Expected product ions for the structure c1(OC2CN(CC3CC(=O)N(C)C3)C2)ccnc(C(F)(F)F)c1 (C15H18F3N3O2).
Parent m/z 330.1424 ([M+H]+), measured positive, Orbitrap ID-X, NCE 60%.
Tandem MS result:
42.034 12 C2H4N+
58.065 26 C3H8N+
70.065 100 C4H8N+
84.081 2 C5H10N+
96.044 2 C5H6NO+
